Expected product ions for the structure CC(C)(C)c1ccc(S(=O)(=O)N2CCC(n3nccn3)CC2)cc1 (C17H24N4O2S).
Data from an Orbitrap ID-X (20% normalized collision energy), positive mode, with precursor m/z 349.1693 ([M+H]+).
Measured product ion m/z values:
82.0651; 3 [C5H8N+]
126.0104; 11
197.0633; 12 [C10H13O2S+]
226.0898; 35 [C11H16NO2S+]
262.0638; 7 [C12H12N3O2S+]
280.1371; 100 [C15H22NO2S+]
349.1695; 46 [C17H25N4O2S+]
